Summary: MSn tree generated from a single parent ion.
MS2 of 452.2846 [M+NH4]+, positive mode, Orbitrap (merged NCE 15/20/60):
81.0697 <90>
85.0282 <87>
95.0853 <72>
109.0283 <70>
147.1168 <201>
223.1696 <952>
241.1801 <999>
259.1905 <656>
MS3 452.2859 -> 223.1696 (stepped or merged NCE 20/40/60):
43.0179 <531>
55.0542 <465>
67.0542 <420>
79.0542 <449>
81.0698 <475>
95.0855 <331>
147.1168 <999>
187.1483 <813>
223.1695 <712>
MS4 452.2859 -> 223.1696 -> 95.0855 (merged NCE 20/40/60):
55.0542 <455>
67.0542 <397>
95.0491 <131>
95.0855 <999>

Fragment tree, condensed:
C21H42NO9+ -(C7H19NO7)-> C14H23O2+ -(C7H12O2)-> C7H11+
Formula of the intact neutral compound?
C21H38O9
Identify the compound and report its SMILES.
COCC1OC(OC(CCCCCC(C)=O)CCCCCC(=O)O)C(O)C(O)C1O
